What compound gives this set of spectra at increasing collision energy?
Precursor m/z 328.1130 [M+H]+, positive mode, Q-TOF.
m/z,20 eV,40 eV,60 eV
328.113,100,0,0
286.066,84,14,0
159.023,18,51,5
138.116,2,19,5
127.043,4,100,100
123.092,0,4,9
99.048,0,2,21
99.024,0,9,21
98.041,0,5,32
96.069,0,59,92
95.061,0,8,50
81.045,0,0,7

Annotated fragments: 286.066 C11H13FN3O3S+; 138.116 C8H14N2+; 99.048 C5H6FN+; 98.041 C5H5FN+; 96.069 C5H8N2+. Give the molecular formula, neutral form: C14H18FN3O3S. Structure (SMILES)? Cc1nn(C(C)C)c(C)c1S(=O)(=O)Nc1cc(O)ccc1F.
